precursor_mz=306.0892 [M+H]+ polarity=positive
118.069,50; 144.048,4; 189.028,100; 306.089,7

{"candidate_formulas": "C12H14F3N3OS (+3.1 ppm), C13H17ClFNO4 (-3.6 ppm), C14H12F5NO (-6.5 ppm), C10H21Cl2NO5 (+7.4 ppm); 54 CHNOPSFCl formulas within 10 ppm", "formula": "C12H14F3N3OS", "precursor_ion": "C12H15F3N3OS+", "smiles": "O=C(Nc1cccc(C(F)(F)F)n1)N1CCCSCC1", "instrument": "Bruker timsTOF Pro 2", "collision_energy": "20 eV", "ccs": "165.1"}
